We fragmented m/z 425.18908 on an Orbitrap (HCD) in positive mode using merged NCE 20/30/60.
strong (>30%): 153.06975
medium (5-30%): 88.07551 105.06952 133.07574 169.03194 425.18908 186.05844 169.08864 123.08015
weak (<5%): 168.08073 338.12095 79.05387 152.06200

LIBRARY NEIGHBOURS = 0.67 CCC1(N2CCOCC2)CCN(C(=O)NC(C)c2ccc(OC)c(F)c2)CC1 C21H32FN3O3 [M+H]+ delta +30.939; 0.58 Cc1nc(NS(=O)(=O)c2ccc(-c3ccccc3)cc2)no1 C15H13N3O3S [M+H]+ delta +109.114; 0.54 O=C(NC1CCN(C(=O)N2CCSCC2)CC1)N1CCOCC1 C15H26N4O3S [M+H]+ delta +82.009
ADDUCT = [M+H]+
FORMULA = C24H28N2O3S
SMILES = c1cc(S(=O)(=O)NCC(c2cccc3ccccc23)N2CCOCC2)cc(C)c1C
